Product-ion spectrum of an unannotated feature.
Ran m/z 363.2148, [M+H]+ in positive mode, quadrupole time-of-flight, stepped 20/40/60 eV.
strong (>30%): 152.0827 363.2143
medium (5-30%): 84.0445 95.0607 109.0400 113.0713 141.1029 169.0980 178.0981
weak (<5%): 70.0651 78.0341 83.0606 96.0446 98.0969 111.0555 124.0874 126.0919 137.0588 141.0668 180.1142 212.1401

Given [M+H]+, one obtains M = 363.2148 - 1.0073 = 362.2075 Da.
Accurate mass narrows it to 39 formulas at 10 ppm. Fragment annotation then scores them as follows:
C14H27FN6O4 -0.7 ppm, 100%
C17H26N6O3 +2.4 ppm, 100%
C11H27N10O2P +5.3 ppm, 100%
Tied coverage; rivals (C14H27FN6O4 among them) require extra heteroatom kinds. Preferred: C17H26N6O3, +2.4 ppm, RDBE 8.
So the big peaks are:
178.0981 C9H12N3O+, loss of C8H15N3O2
169.0980 C8H13N2O2+, loss of C9H14N4O
152.0827 C7H10N3O+, loss of C10H17N3O2
141.1029 C7H13N2O+, loss of C10H14N4O2
141.0668 C6H9N2O2+, loss of C11H18N4O
113.0713 C5H9N2O+, loss of C12H18N4O2
109.0400 C5H5N2O+, loss of C12H22N4O2
95.0607 C5H7N2+, loss of C12H20N4O3
84.0445 C4H6NO+, loss of C13H21N5O2
Matched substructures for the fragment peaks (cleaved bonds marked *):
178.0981 *CCN(CC*)c1nccc(OC)n1
169.0980 *CCCN1C(=O)NC(C)(C)C1=O
141.0668 *CN1C(=O)NC(C)(C)C1=O
109.0400 *c1nccc(OC)n1
Identification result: 3-{3-[4-(4-methoxypyrimidin-2-yl)piperazin-1-yl]propyl}-5,5-dimethylimidazolidine-2,4-dione (C17H26N6O3) with SMILES COc1ccnc(N2CCN(CCCN3C(=O)NC(C)(C)C3=O)CC2)n1.
